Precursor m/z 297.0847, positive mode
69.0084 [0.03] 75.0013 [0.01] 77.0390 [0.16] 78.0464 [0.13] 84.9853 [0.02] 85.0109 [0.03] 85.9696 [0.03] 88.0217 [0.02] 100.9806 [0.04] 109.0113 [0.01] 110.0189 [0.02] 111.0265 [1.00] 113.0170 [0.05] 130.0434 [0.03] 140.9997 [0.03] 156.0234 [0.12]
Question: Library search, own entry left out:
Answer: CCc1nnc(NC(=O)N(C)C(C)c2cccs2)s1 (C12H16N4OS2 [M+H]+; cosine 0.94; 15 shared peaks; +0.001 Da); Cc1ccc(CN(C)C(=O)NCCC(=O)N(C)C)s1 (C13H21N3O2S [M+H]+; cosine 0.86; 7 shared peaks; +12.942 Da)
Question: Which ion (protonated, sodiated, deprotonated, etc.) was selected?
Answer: [M+H]+
Question: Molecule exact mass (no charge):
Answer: 296.0766
Question: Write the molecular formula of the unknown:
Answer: C12H16N4OS2
Question: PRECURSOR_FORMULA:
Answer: C12H17N4OS2+
Question: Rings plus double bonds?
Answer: 7
Question: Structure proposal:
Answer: CCc1nnc(NC(=O)N(C)Cc2ccc(C)s2)s1
Question: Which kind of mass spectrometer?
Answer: Bruker timsTOF Pro 2
Question: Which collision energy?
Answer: 60 eV
Question: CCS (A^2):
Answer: 168.0
